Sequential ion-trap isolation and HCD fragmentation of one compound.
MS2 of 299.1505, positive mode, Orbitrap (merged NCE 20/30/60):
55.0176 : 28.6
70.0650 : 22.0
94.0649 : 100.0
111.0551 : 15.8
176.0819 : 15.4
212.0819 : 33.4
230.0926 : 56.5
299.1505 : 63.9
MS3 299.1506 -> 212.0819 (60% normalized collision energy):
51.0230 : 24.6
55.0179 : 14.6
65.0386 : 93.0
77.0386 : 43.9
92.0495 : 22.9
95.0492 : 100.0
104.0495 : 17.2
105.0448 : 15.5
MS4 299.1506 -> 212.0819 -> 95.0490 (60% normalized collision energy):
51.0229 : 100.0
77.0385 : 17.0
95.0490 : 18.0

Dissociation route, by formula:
C16H19N4O2+ -(C4H9NO)-> C12H10N3O+
Ion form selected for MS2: [M+H]+
Which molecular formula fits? C16H18N4O2
What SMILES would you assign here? O=C(Cc1noc(C2CC23CCNC3)n1)Nc1ccccc1
